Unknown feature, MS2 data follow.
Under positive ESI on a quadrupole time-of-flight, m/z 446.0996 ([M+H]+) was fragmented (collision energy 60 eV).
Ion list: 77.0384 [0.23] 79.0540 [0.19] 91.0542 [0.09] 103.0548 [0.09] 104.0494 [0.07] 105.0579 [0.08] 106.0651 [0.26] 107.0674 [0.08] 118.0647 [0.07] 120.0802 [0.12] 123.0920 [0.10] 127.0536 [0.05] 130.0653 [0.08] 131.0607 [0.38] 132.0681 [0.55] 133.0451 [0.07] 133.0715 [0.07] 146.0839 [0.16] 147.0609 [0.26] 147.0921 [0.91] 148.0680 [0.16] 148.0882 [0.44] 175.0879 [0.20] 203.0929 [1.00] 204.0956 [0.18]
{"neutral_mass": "445.0914", "precursor_ion": "C20H22BrFN5O+", "fragments": "203.0929 C10H11N4O+, 148.0680 C10H9F+, 147.0609 C10H8F+, 133.0451 C9H6F+, 127.0536 C10H7+, 103.0548 C8H7+, 91.0542 C7H7+, 77.0384 C6H5+", "diagnostic_ions": "91.0542 = benzyl/tropylium; 77.0384 = phenyl", "formula": "C20H21BrFN5O", "smiles": "c1(-c2cc(C(=O)NC3CC(c4ccc(F)c(Br)c4)C3)[nH]n2)c(C)nn(C)c1C"}
